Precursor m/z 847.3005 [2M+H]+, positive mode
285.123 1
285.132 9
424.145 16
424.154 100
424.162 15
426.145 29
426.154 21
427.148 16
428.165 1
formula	C22H22ClN5O2
instrument	Bruker timsTOF Pro 2
collision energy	40 eV
